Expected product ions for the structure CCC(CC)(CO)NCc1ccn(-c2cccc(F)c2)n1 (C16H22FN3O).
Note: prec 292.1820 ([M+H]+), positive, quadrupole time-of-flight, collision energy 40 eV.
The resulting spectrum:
strong (>30%): 175.067 [C10H8FN2+]
medium (5-30%): 148.056 135.048 134.041
CCS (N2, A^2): 172.2
